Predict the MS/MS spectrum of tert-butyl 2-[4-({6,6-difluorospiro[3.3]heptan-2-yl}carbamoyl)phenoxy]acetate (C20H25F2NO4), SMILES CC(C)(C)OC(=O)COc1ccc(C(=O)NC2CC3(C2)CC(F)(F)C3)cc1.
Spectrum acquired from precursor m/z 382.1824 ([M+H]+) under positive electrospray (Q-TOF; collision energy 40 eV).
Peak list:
179.035:999 196.061:384 326.121:373 111.061:186 107.050:131 109.045:128 91.055:101 121.029:74 150.055:33
CCS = 208.1
